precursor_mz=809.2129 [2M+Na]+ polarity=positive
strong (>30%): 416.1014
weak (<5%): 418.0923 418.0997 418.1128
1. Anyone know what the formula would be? C16H19N5O5S
2. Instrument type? Bruker timsTOF Pro 2
3. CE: 20 eV
4. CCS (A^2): 270.0
